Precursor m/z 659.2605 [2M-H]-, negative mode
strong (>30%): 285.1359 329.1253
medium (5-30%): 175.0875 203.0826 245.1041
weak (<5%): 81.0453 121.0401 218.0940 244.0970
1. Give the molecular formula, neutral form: C16H18N4O4
2. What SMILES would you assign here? CC(C)C(NC(=O)c1cncc(C(=O)O)c1)c1nc(C2CC2)no1
3. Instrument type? Bruker timsTOF Pro 2
4. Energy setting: 40 eV
5. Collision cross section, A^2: 265.7
